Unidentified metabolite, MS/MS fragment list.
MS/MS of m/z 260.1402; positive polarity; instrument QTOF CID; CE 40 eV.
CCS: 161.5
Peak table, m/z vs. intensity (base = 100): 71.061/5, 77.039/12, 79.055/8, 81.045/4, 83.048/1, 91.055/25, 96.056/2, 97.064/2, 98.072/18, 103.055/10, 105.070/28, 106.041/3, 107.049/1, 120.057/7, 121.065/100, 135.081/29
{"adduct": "[M+H]+", "formula": "C14H17N3O2", "smiles": "COc1cccc(CCC(=O)Nc2cnn(C)c2)c1"}
